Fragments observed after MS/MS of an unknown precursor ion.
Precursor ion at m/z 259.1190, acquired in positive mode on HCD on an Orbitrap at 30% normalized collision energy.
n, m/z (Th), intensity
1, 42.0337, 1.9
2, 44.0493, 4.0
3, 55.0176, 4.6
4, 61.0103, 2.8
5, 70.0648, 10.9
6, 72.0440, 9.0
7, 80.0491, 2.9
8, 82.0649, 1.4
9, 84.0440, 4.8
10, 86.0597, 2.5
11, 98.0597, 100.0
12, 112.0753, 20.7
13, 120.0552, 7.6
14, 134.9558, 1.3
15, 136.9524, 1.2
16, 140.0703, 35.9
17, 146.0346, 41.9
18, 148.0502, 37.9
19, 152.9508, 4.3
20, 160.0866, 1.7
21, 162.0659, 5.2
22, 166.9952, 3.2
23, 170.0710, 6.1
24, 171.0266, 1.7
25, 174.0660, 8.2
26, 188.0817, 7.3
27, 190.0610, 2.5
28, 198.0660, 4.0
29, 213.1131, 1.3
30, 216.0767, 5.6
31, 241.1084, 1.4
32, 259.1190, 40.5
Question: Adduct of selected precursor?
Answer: [M+H]+
Question: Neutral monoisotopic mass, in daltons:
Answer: 258.1117
Question: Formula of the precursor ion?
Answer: C13H15N4O2+
Question: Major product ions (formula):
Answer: 148.0502 C7H6N3O+; 146.0346 C7H4N3O+; 140.0703 C7H10NO2+; 112.0753 C6H10NO+; 98.0597 C5H8NO+
Question: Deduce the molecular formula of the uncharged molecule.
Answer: C13H14N4O2
Question: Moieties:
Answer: amide, morpholine, pyrazole
Question: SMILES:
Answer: O=C(c1cnn2ccncc12)N1CCOCC12CC2
